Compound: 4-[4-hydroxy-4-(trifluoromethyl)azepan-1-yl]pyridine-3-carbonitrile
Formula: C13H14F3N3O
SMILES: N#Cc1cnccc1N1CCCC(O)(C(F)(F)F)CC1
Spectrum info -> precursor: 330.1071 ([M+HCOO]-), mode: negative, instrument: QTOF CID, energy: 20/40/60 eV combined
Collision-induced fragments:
118.041:70 172.088:4 214.098:100 284.101:8
CCS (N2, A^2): 177.8
